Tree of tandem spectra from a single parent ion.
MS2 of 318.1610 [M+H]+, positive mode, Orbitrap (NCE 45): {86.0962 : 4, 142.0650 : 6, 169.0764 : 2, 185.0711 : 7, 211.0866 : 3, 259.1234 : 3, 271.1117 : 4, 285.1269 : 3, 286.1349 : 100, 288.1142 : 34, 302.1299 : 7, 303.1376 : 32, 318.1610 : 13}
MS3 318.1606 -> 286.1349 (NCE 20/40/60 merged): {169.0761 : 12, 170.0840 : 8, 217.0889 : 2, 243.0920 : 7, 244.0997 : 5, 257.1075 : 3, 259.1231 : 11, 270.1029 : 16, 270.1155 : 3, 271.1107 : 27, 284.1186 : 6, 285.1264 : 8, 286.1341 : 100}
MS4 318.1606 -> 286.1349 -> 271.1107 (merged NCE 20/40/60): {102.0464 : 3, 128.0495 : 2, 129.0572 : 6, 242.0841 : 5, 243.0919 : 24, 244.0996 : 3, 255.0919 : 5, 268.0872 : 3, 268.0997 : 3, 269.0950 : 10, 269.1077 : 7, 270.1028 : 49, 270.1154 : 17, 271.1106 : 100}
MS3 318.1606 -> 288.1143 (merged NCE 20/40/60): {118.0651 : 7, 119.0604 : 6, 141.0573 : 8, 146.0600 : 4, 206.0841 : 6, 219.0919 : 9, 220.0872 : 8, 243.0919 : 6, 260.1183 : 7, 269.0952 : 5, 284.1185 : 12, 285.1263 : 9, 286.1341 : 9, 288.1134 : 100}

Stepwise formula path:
C20H20N3O+ -(CH4O)-> C19H16N3+ -(CH3)-> C18H13N3+
C20H20N3O+ -(C2H6)-> C18H14N3O+
{"formula": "C20H19N3O", "class": "Organoheterocyclic compounds > Pyrroles > Substituted pyrroles", "name": "Obatoclax", "smiles": "COc1cc(=C2C=c3ccccc3=N2)[nH]c1=Cc1[nH]c(C)cc1C"}
